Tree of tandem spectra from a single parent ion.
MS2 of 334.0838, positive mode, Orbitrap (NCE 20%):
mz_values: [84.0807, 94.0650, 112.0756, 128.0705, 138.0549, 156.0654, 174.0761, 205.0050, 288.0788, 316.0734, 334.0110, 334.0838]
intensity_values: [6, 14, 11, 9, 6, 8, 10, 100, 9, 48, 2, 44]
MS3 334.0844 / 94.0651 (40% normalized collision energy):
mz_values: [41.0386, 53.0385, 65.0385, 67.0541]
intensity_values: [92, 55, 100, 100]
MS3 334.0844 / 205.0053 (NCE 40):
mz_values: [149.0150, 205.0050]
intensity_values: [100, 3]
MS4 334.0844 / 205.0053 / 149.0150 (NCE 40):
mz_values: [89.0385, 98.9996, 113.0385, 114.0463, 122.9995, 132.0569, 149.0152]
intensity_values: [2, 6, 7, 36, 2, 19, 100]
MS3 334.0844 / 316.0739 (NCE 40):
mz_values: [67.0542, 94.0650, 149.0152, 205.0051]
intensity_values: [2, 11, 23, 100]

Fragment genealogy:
C17H17ClNO4+, minus C11H9ClO4 gives C6H8N+
C17H17ClNO4+, minus C6H11NO2 gives C11H6ClO2+, minus C2O2 gives C9H6Cl+
C17H17ClNO4+, minus H2O gives C17H15ClNO3+
1. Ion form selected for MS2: [M+H]+
2. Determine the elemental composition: C17H16ClNO4
3. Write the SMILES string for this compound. O=C(O)C1CCCN(C(=O)c2ccc(-c3ccccc3Cl)o2)C1
